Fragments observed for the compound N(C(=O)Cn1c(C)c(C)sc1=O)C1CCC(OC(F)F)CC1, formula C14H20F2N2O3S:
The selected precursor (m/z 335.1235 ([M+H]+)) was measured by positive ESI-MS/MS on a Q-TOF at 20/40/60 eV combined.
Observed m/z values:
87.027 18
98.097 7 C6H12N+
114.038 99
142.033 88
170.028 100
187.054 3 C7H11N2O2S+
267.117 12 C13H19N2O2S+
